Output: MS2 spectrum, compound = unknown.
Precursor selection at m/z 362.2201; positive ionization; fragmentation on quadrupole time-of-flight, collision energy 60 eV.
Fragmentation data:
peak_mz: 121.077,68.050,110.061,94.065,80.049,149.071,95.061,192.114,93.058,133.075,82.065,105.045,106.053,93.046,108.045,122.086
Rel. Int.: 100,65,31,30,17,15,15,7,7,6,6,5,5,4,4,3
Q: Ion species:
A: [M+H]+
Q: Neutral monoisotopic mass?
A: 361.2114
Q: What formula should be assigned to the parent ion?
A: C18H28N5O3+
Q: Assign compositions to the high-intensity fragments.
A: 121.077 C7H9N2+, 110.061 C6H8NO+, 94.065 C6H8N+, 80.049 C5H6N+, 68.050 C4H6N+
Q: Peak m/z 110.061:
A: C6H8NO+
Q: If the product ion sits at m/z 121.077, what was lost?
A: C11H19N3O3
Q: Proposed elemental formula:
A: C18H27N5O3
Q: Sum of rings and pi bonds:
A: 8
Q: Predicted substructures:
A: lactam, methoxy, secondary amine, pyrazole
Q: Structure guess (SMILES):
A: COCCN1C(=O)CC(CNCc2c(C)noc2C)C1c1cnn(C)c1
